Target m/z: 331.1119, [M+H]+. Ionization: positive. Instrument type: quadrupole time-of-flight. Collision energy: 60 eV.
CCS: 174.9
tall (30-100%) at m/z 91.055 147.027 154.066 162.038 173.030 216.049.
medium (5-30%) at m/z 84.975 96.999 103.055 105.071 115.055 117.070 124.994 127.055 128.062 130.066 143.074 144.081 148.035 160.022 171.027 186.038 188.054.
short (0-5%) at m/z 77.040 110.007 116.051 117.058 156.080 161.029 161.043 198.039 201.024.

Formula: C17H18N2O3S
Smiles: O=C(O)C1CCN(C(=O)c2csc(CCc3ccccc3)n2)C1
